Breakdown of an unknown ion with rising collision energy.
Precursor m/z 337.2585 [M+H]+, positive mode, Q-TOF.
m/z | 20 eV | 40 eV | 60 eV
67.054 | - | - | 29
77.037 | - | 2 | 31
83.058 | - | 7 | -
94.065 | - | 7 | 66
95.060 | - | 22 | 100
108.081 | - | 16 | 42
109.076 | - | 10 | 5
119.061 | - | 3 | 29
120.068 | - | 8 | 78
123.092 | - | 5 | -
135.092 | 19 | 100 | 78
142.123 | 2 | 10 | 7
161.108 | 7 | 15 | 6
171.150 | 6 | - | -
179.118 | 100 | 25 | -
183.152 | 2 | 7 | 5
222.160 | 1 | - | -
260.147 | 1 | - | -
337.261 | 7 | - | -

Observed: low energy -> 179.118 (C10H15N2O+) base peak; high energy -> 95.060 (C5H7N2+) base peak.
Key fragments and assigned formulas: 179.118 C10H15N2O+; 161.108 C10H13N2+; 142.123 C8H16NO+; 135.092 C8H11N2+; 120.068 C7H8N2+; 119.061 C7H7N2+; 108.081 C7H10N+; 95.060 C5H7N2+. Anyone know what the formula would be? C18H32N4O2. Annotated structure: Cn1cc(C2OCCCC2CNCCN2CCOC(C)(C)C2)cn1. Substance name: [2-(2,2-dimethylmorpholin-4-yl)ethyl]({[(2R,3S)-2-(1-methyl-1H-pyrazol-4-yl)oxan-3-yl]methyl})amine.
